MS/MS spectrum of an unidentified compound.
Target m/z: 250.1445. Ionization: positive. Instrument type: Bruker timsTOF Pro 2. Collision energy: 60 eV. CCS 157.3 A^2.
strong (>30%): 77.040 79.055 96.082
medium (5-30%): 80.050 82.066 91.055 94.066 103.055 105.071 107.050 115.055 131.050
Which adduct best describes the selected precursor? [M+H]+. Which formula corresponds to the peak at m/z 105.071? C8H9+. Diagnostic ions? 77.040 = phenyl. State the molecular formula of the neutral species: C14H19NO3. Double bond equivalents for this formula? 6. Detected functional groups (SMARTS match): ester, methoxy, tertiary amine, benzene ring, pyrrolidine. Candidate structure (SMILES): COC(=O)CN1CCCC1COc1ccccc1. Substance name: methyl 2-[2-(phenoxymethyl)pyrrolidin-1-yl]acetate.
